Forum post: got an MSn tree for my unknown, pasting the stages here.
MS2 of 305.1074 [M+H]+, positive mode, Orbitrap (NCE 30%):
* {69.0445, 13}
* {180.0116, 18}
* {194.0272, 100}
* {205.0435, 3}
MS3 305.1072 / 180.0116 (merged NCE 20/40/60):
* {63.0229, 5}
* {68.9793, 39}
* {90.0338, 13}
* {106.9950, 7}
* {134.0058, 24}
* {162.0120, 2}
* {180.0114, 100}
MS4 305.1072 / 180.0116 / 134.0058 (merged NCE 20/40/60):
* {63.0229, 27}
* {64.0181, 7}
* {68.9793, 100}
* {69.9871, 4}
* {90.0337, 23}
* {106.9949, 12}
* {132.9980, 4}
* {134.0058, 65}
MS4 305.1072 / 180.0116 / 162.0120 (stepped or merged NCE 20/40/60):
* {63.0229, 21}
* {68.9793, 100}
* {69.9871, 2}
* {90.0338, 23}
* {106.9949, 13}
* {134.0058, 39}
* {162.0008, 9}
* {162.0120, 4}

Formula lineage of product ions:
C14H17N4O2S+, minus C6H11N3 gives C8H6NO2S+, minus CH2O2 gives C7H4NS+
Formula	C14H16N4O2S
Smiles	COC(=O)c1cc2cc(CNCCn3ccnc3)sc2[nH]1
